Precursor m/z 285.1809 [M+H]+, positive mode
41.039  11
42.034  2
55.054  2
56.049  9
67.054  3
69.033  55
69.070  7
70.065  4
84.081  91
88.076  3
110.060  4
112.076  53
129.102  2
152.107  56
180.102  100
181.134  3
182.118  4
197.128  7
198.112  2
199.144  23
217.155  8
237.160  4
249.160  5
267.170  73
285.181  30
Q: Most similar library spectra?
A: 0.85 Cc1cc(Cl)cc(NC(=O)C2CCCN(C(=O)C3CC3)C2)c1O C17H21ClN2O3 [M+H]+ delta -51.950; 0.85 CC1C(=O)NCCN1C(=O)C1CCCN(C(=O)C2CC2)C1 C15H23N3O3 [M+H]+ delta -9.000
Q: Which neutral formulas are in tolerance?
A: C14H24N2O4 (+0.1 ppm), C12H26F2N2OS (+0.8 ppm), C9H25ClN6O2 (+3.1 ppm), C11H25FN2O5 (-4.0 ppm); 7 CHNOPSFCl formulas within 5 ppm
Q: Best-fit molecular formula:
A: C14H24N2O4
Q: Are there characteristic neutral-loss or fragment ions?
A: 84.081 = tetrahydropyridinium (piperidine type)
Q: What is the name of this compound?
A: 1-cyclopropanecarbonyl-N-(2,3-dihydroxy-2-methylpropyl)piperidine-3-carboxamide
Q: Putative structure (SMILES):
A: C(C)(O)(CO)CNC(=O)C1CCCN(C(=O)C2CC2)C1
Q: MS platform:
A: Orbitrap ID-X, MSn scans merged into one pseudo-MS2
Q: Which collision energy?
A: NCE 20/30/40/60 merged
